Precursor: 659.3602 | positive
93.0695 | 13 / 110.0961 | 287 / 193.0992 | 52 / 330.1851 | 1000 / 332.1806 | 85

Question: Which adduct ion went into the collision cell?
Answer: [2M+H]+
Question: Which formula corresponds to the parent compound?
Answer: C15H27N3O3S
Question: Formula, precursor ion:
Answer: C30H55N6O6S2+
Question: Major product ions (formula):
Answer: 193.0992 C7H17N2O2S+, 110.0961 C7H12N+
Question: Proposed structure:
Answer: N1(C(=O)C2CCC(C3CC3)N2)CCC(S(=O)(=O)NC(C)C)C1
Question: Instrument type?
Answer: Bruker timsTOF Pro 2
Question: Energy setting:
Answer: 20/40/60 eV combined
Question: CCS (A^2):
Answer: 244.1
